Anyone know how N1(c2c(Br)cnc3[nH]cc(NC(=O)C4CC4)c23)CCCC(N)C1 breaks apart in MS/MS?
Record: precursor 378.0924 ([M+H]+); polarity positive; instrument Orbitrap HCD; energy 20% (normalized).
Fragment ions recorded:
Strong, > 30 %:
361.0668 [C16H18BrN4O+] 293.0404 [C12H14BrN4+]
Medium, 5–30 %:
378.0934 [C16H21BrN5O+] 282.1485 [C16H18N4O+] 69.0333 [C4H5O+]
Weak, ≤ 5 %:
213.1140 [C12H13N4+] 299.1748 [C16H21N5O+]
